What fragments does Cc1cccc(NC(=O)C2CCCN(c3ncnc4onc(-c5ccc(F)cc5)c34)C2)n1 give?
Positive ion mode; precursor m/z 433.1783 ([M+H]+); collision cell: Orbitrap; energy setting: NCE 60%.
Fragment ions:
186.0661,100 C10H8N3O+;
147.0915,87 C9H11N2+;
201.1023,49 C12H13N2O+;
135.0550,33 C7H7N2O+;
110.0598,28 C6H8NO+;
245.0835,25 C12H10FN4O+;
173.1074,23 C11H13N2+;
189.0459,21;
121.0758,16 C7H9N2+;
92.0492,13 C6H6N+;
187.0738,12;
271.0991,12 C14H12FN4O+;
187.0303,10;
109.0758,8 C6H9N2+;
45.0447,8;
175.0866,7 C10H11N2O+;
162.0668,7;
195.0652,7 C11H7N4+;
214.0615,6 C11H8N3O2+;
159.0552,6 C9H7N2O+
